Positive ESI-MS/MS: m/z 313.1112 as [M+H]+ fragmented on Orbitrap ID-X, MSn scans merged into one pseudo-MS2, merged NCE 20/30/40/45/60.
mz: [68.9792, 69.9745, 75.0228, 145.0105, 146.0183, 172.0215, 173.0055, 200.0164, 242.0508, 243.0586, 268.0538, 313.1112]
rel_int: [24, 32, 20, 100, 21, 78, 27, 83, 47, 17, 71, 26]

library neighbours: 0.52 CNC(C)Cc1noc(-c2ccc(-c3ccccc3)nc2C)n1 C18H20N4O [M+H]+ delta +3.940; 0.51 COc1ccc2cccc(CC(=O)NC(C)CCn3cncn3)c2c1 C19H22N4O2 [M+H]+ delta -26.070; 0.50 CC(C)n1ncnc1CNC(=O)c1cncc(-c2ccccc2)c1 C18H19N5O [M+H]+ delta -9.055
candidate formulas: C16H16N4OS (-1.8 ppm), C15H20O5S (+2.5 ppm), C17H22Cl2O (-2.7 ppm), C12H19ClF2N2O3 (-4.2 ppm); 23 CHNOPSFCl formulas within 5 ppm
formula: C16H16N4OS
neutral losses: C2H7N (dimethylamine or ethylamine) to 268.0538
rdbe: 11
groups: benzene ring; thiophene; pyrimidine
smiles: Cc1nc2sc(-c3ccccc3)cc2c(=O)n1N=CN(C)C
